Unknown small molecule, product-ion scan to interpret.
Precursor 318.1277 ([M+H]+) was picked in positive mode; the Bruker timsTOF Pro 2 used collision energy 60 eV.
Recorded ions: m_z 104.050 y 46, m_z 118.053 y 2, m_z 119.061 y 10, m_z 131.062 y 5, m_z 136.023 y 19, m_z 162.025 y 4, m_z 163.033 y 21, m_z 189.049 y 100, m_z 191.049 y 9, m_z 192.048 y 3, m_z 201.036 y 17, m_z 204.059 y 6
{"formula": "C16H19N3O2S", "groups": "amide; pyridine; thiazole", "smiles": "C=CCOC(C)C(=O)NC(C)c1nc(-c2ccncc2)cs1"}
